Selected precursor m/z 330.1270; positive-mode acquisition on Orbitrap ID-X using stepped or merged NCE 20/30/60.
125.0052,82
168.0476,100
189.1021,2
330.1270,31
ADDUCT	[M+H]+
NEUTRAL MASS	329.1198
FORMULA	C17H19N3O2S
SMILES	C(CNC(=O)c1cc(C)cs1)n1nc(C)c(-c2ccco2)c1C
